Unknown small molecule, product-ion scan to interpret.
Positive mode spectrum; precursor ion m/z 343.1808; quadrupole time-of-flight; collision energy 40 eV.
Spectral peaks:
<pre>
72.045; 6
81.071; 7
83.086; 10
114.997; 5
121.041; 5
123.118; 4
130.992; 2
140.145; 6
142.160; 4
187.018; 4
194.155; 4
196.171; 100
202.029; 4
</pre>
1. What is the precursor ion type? [M+H]+
2. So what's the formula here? C15H26N4O3S
3. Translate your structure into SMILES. NS(=O)(=O)c1cnn(CCC(=O)NCCCC2CCCCC2)c1
